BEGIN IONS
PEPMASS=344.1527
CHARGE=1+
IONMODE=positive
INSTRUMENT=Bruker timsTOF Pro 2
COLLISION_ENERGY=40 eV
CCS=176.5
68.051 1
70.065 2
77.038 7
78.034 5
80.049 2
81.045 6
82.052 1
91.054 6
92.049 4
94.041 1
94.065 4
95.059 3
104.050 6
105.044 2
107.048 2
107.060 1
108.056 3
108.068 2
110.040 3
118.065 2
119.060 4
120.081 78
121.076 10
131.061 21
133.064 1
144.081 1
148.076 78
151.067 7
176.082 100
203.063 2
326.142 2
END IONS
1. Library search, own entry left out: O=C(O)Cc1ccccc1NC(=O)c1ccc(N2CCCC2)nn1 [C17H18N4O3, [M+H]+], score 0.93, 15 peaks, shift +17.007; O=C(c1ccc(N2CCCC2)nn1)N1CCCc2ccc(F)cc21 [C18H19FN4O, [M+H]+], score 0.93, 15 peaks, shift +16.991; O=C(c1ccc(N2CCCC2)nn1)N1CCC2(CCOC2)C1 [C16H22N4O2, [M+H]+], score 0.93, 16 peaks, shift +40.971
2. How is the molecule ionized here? [M+H]+
3. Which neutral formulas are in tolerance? C18H22N3O2P (+1.3 ppm), C11H26ClN5O3S (+2.7 ppm), C17H18FN5O2 (+2.8 ppm), C9H22FN7O4S (+4.7 ppm), C12H16F3N9 (-7.7 ppm); 50 CHNOPSFCl formulas within 10 ppm
4. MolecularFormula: C17H18FN5O2
5. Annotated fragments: 131.061 C8H7N2+, 121.076 C7H9N2+, 77.038 C6H5+
6. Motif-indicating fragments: 77.038 = phenyl
7. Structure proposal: CC(=O)Nc1ccc(F)c(NC(=O)c2ccc(N3CCCC3)nn2)c1
